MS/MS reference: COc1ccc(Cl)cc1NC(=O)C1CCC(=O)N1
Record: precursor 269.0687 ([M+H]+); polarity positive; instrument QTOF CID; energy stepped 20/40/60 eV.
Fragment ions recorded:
mass = [80.0499, 84.0446, 108.0444, 123.0691, 143.0136, 158.0372]
i = [0.02, 1.00, 0.02, 0.03, 0.28, 0.50]
assignment = ["", "C4H6NO+", "C6H6NO+", "", "C9H3O2+", "C7H9ClNO+"]
